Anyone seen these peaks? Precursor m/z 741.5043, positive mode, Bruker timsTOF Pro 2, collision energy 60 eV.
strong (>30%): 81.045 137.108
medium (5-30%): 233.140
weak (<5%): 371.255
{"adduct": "[2M+H]+", "formula": "C20H30N6O", "precursor_ion": "C40H61N12O2+", "name": "3-{4-[(1-tert-butyl-1H-pyrazol-4-yl)methyl]piperazine-1-carbonyl}-4,5,6,7-tetrahydro-2H-indazole", "smiles": "CC(C)(C)n1cc(CN2CCN(C(=O)c3[nH]nc4c3CCCC4)CC2)cn1"}
